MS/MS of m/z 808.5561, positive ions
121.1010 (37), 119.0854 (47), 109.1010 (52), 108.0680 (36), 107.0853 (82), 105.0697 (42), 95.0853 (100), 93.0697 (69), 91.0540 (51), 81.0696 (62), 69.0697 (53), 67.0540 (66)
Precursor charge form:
[M+NH4]+
What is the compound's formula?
C45H74O11
For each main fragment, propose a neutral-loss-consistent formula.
107.0853 C8H11+; 95.0853 C7H11+; 93.0697 C7H9+; 81.0696 C6H9+; 67.0540 C5H7+
Where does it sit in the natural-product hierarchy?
Polyketides / Macrolides / Oligomycins
Compound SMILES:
CCC1C=CC=CCC(C)C(O)C(C)(O)C(=O)C(C)C(O)C(C)C(=O)C(C)C(O)C(C)C=CC(=O)OC2C(C)C(CC1)OC1(CCC(C)C(CC(C)O)O1)C2C
What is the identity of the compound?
Oligomycin A
MS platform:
Orbitrap ID-X
Which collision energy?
NCE 60%
